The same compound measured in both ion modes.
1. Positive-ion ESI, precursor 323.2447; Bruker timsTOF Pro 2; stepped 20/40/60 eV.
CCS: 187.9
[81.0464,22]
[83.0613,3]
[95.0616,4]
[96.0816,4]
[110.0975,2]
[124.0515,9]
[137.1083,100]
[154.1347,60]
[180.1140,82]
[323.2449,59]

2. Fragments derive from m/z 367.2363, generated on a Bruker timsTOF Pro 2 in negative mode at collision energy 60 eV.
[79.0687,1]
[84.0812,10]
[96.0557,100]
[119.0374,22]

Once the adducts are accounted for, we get 322.2374 from 323.2447 as [M+H]+, 322.2381 from 367.2363 as [M+HCOO]-.
{"formula": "C17H30N4O2", "fragments": "from the [M+H]+ precursor, 180.1140 C9H14N3O+; 154.1347 C8H16N3+; 137.1083 C8H13N2+; 124.0515 C5H6N3O+; 81.0464 C4H5N2+", "smiles": "CC(C)Cn1ccnc1CNC(=O)NC1CC(C)(C)OC1(C)C"}
